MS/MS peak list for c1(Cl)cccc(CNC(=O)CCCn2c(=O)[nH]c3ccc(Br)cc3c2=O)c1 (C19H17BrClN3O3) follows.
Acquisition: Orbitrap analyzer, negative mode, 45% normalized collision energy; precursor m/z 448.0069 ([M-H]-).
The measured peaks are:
238.944:999 262.981:146 78.918:126 41.998:66[CNO-] 195.939:53 448.005:45
